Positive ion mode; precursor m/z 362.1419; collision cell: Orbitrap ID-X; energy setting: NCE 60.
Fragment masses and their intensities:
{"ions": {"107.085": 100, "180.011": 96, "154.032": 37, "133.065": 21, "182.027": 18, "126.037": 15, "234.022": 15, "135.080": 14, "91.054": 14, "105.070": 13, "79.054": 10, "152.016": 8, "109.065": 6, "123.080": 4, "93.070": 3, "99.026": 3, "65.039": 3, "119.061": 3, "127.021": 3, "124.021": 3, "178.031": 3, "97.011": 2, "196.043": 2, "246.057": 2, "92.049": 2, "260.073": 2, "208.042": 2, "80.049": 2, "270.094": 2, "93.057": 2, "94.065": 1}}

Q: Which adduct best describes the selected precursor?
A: [M+H]+
Q: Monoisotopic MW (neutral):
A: 361.1348
Q: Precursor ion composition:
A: C19H24NO4S+
Q: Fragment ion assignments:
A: 234.022 C11H8NO3S+, 182.027 C8H8NO2S+, 180.011 C8H6NO2S+, 154.032 C7H8NOS+, 135.080 C9H11O+, 133.065 C9H9O+, 126.037 C6H8NS+, 107.085 C8H11+
Q: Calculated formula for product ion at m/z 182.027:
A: C8H8NO2S+
Q: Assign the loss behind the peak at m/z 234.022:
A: C8H16O
Q: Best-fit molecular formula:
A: C19H23NO4S
Q: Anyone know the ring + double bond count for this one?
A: 9
Q: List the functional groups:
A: ester; imide; thiophene
Q: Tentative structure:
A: CCOC(=O)c1c(N2C(=O)C3CC(C)=C(C)CC3C2=O)sc(C)c1C
